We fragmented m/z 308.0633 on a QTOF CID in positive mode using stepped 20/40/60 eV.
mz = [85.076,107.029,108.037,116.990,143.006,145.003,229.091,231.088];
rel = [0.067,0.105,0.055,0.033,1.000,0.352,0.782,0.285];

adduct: [M+H]+
neutral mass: 307.0558
candidate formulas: C11H15ClFN3O2S (+0.9 ppm), C6H16Cl2FN7S (+3.7 ppm), C14H14ClN3OS (+4.6 ppm), C7H8F3N9S (-5.0 ppm), C12H16ClFNO3P (+6.5 ppm); 63 CHNOPSFCl formulas within 10 ppm
formula: C11H15ClFN3O2S
fragments: 229.091 C11H15ClFN2+; 143.006 C7H5ClF+; 108.037 C7H5F+; 107.029 C7H4F+; 85.076 C4H9N2+
smiles: NS(=O)(=O)N1CCN(Cc2ccc(Cl)c(F)c2)CC1
name: 4-[(4-chloro-3-fluorophenyl)methyl]piperazine-1-sulfonamide
